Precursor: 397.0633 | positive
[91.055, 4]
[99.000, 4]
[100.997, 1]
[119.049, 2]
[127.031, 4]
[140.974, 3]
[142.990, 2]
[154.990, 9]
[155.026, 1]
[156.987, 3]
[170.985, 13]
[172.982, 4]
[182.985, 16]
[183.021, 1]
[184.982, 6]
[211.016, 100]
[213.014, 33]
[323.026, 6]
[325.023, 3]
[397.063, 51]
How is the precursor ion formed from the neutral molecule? [M+H]+
Assigned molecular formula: C17H17ClN2O5S
Deduced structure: c12cc(C(=O)Nc3nc(CC(=O)OCC)cs3)cc(Cl)c1OCCCO2
MS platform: Bruker timsTOF Pro 2
Energy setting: 20/40/60 eV combined
CCS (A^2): 198.5
